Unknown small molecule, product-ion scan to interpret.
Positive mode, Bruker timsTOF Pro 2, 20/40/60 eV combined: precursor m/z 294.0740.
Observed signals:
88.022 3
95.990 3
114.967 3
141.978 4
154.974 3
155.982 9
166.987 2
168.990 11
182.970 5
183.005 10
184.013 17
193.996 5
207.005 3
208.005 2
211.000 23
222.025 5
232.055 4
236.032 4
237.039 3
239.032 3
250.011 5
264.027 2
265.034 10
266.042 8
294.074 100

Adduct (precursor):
[M+H]+
Composition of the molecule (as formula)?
C13H15N3OS2
Candidate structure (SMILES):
C#CCNC(=O)c1cc2sc(N(CC)CC)nc2s1
